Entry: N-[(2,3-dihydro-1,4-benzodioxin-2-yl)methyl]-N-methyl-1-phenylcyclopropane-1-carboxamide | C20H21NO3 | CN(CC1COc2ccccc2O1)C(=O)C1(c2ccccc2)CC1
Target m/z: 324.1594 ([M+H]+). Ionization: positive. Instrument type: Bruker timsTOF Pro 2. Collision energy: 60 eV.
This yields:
115.055|100 = C9H7+
91.054|68 = C7H7+
117.070|58 = C9H9+
121.029|8 = C7H5O2+
147.044|8 = C9H7O2+
77.039|4 = C6H5+
65.039|3 = C5H5+
